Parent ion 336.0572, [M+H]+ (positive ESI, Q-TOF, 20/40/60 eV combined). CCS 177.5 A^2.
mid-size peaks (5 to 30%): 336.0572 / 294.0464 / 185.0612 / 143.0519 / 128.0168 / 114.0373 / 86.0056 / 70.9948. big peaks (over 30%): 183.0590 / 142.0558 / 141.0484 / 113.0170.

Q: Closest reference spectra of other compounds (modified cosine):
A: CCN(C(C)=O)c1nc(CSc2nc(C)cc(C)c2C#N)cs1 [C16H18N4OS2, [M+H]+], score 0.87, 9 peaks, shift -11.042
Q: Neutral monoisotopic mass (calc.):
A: 335.0495
Q: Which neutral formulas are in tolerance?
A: C15H14ClN3O2S (+1.2 ppm), C7H19Cl2N7S2 (-6.3 ppm), C12H14FNO7S (+7.2 ppm); 94 CHNOPSFCl formulas within 10 ppm
Q: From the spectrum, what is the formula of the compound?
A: C15H14ClN3O2S
Q: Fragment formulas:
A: 294.0464 C13H13ClN3OS+, 183.0590 C8H11N2OS+, 142.0558 C6H10N2S+, 141.0484 C6H9N2S+, 113.0170 C4H5N2S+, 86.0056 C3H4NS+
Q: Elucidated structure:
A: CCN(C(C)=O)c1nc(COc2ccc(C#N)cc2Cl)cs1
Q: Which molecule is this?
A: N-{4-[(2-chloro-4-cyanophenoxy)methyl]-1,3-thiazol-2-yl}-N-ethylacetamide
